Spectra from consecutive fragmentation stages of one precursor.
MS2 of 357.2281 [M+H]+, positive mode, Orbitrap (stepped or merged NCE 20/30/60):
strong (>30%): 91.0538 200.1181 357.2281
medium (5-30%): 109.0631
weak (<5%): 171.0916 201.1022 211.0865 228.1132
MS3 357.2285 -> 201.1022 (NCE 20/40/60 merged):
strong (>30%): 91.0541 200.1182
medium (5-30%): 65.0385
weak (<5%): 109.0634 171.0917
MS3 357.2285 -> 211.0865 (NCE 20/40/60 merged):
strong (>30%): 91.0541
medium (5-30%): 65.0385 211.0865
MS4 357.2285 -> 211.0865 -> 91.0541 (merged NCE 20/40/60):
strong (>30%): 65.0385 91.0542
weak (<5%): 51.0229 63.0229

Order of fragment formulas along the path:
C20H29N4O2+ -(C7H18N2O)-> C13H11N2O+ -(C6H4N2O)-> C7H7+
1. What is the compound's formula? C20H28N4O2
2. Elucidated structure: CC(NC(=O)C(N)Cc1cn(Cc2ccccc2)cn1)C1CCOCC1
